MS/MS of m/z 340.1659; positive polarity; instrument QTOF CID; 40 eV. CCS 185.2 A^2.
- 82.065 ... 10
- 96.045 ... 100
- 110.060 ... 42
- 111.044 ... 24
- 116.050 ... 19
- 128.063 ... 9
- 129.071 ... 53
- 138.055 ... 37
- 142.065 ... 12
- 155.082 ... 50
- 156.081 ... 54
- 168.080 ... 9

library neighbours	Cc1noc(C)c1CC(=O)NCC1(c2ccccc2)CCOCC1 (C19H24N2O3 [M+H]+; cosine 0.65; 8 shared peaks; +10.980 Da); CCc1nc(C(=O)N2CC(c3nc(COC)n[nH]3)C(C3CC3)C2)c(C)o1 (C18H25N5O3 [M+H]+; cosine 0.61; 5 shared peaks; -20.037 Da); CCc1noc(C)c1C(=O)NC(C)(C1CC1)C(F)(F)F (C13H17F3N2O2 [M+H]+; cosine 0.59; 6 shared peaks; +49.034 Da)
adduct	[M+H]+
formula	C19H21N3O3
fragments	156.081 C11H10N+, 155.082 C7H11N2O2+, 129.071 C10H9+, 110.060 C6H8NO+, 96.045 C5H6NO+
groups	amide, nitrile, benzene ring
smiles	CCc1noc(C)c1C(=O)NC1(c2cccc(C#N)c2)CCOCC1
